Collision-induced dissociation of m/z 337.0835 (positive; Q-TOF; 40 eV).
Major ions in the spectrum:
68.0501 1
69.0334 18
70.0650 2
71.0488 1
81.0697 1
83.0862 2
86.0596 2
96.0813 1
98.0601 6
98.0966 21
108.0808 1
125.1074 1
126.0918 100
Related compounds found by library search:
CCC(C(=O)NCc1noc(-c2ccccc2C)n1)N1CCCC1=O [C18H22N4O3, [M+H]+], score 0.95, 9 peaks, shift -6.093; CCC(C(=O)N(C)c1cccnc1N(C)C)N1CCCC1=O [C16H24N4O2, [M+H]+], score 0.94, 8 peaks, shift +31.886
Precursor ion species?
[M+H]+
Formulas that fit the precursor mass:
C17H17ClO5 (-0.7 ppm), C13H15F3N2O3S (+2.0 ppm), C10H14ClFN6O4 (+3.9 ppm), C9H15F3N2O8 (-5.4 ppm); 105 CHNOPSFCl formulas within 10 ppm
Best-fit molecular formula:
C13H15F3N2O3S
Assign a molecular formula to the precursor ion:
C13H16F3N2O3S+
Peak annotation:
126.0918 C7H12NO+, 98.0966 C6H12N+, 69.0334 C4H5O+
Any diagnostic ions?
70.0650 = pyrrolinium (proline/pyrrolidine immonium)
Enter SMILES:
CC(CN1CCCC1=O)NS(=O)(=O)c1cc(F)c(F)cc1F
Which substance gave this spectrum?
2,4,5-trifluoro-N-[1-(2-oxopyrrolidin-1-yl)propan-2-yl]benzene-1-sulfonamide
